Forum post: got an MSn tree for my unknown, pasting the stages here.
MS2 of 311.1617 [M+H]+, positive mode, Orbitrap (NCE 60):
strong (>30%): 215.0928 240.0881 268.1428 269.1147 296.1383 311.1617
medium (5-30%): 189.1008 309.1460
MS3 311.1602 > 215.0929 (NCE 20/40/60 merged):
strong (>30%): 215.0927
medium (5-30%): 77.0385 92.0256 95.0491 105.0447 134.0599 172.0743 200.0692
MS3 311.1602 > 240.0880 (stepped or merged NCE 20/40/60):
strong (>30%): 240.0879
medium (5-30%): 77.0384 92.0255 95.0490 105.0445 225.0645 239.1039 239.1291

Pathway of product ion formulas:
C16H19N6O+ -(C4H9N)-> C12H10N5O+
{"formula": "C16H18N6O", "smiles": "COc1ccc(Nc2nc(N3CCCC3)nc3[nH]ncc23)cc1"}
